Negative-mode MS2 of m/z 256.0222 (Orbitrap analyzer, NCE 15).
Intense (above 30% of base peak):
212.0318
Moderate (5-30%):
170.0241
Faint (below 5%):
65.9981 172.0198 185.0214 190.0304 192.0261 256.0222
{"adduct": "[M-H]-", "candidate_formulas": "C7H5F2N7S (-0.2 ppm), C8H11Cl2F2N3 (-1.3 ppm), C11H6F3NO3 (-2.0 ppm), C8H13ClFNO3S (+2.4 ppm), C6H12FN3O3S2 (-3.6 ppm); 15 CHNOPSFCl formulas within 5 ppm", "formula": "C11H6F3NO3", "smiles": "O=C(O)c1cnoc1-c1ccccc1C(F)(F)F"}
